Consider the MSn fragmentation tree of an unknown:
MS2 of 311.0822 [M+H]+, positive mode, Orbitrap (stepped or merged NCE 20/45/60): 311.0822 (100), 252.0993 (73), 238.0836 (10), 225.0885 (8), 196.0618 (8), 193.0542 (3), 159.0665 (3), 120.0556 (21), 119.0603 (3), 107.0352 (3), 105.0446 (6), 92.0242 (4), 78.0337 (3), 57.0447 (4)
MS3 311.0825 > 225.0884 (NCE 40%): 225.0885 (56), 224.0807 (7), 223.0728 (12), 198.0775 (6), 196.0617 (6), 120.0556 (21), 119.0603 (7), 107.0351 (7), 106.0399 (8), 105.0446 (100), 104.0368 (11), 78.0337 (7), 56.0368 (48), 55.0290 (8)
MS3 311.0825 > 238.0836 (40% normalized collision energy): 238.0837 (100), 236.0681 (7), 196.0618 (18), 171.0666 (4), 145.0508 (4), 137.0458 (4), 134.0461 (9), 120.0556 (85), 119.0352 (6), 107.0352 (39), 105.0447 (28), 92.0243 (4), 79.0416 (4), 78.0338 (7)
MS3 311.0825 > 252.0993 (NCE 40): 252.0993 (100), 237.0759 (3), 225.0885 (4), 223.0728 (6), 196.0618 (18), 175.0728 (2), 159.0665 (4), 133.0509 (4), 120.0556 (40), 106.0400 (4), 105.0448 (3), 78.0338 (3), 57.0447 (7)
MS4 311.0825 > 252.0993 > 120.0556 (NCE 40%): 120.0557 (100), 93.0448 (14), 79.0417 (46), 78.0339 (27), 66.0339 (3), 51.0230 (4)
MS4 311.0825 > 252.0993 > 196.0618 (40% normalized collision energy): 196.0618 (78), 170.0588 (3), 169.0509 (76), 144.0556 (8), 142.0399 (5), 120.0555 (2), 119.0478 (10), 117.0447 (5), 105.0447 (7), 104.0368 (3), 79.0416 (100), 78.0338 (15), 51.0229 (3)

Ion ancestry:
C13H11N8S+ -(CHNS)-> C12H10N7+ -(C2H4N2)-> C10H6N5+
{"formula": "C13H10N8S", "smiles": "Cn1c(Sc2ncc(C#N)c(N)n2)nnc1-c1ccncc1"}
